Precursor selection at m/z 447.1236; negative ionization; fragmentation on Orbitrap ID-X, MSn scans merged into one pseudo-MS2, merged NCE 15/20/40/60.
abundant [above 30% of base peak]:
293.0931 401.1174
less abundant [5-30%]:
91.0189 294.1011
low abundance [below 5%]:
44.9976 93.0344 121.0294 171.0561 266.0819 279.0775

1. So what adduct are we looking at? [M+HCOO]-
2. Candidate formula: C20H22N2O5S
3. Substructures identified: amide; aniline nitrogen; sulfonamide; benzene ring
4. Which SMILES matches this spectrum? c12cc(C(=O)Nc3ccc4c(c3)N(S(=O)(=O)CCC)CCC4)ccc1OCO2
